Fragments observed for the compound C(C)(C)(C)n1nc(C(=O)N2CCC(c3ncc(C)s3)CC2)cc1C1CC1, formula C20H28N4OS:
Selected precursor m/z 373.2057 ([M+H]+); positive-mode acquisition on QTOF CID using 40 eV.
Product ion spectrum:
77.039 / 0.05
135.056 / 1.00 <C7H7N2O+>
166.070 / 0.05 <C9H12NS+>
181.080 / 0.05 <C9H13N2S+>
183.096 / 0.84 <C9H15N2S+>
185.092 / 0.05
317.143 / 0.20 <C16H21N4OS+>
Ion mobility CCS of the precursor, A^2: 195.7
